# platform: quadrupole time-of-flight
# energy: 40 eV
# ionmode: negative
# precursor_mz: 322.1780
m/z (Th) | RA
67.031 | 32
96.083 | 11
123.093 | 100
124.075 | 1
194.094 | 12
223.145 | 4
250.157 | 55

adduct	[M-H]-
formula	C16H25N3O4
smiles	CC(C)(C)n1cc(C(=O)N(CCC(=O)O)C2CCOCC2)cn1
